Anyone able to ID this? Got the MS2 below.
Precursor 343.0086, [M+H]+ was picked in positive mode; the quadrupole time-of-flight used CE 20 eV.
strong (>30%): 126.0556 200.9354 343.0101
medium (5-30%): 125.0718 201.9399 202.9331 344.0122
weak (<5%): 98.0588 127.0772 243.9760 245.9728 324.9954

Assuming [M+H]+, subtracting the adduct gives 343.0086 - 1.0073 = 342.0013 Da for the neutral.
Elemental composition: C13H12BrFN2O3, -0.6 ppm, RDBE 8.
Can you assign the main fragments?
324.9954 C13H11BrFN2O2+, loss of water (H2O)
200.9354 C7H3BrFO+, loss of C6H10N2O2
Substructures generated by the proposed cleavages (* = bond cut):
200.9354 *C(=O)c1cc(Br)ccc1F
With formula C13H12BrFN2O3, the structure that explains the spectrum is O=C(NCCN1C(=O)CCC1=O)c1cc(Br)ccc1F.
